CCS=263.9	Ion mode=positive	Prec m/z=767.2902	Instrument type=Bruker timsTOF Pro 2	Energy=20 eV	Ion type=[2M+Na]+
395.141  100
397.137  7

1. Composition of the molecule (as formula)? C20H24N2O3S
2. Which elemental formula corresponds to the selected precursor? C40H48N4NaO6S2+
